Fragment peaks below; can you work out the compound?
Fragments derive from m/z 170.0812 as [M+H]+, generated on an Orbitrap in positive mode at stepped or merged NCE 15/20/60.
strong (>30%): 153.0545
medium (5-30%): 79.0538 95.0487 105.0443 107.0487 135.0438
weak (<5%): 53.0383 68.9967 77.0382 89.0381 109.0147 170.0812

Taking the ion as [M+H]+, the neutral mass is 170.0812 - 1.0073 = 169.0739 Da.
5 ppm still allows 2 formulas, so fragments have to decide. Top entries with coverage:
C8H11NO3 +0.2 ppm, 90%
C6H13F2NS +1.5 ppm, 51%
No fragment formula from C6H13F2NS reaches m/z 107.0487, yet C8H11NO3 explains it as C7H7O+.
The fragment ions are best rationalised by C8H11NO3 (delta +0.2 ppm, RDBE 4).
Key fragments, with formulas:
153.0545 C8H9O3+, loss of ammonia (H3N)
135.0438 C8H7O2+, loss of H5NO
107.0487 C7H7O+, loss of CH5NO2; hydroxybenzyl
95.0487 C6H7O+, loss of C2H5NO2
79.0538 C6H7+, loss of C2H5NO3
77.0382 C6H5+, loss of C2H7NO3; phenyl
Fragment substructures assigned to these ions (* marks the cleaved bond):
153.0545 *CCc1cc(O)c(O)c(O)c1
How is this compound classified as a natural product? Alkaloids; Tyrosine alkaloids; Phenylethylamines
Conclusion: 5-Hydroxydopamine, C8H11NO3, NCCc1cc(O)c(O)c(O)c1.
